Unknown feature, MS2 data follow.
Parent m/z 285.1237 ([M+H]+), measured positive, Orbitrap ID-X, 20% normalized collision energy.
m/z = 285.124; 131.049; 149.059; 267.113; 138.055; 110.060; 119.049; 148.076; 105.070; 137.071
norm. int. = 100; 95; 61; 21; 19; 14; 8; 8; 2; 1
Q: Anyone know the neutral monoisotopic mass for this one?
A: 284.1161
Q: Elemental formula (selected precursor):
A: C16H17N2O3+
Q: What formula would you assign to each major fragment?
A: 267.113 C16H15N2O2+, 149.059 C9H9O2+, 131.049 C9H7O+
Q: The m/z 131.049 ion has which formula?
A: C9H7O+
Q: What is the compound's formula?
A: C16H16N2O3
Q: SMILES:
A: Cc1cccc(C(=O)NCCc2ccc(C(=O)O)cc2)n1
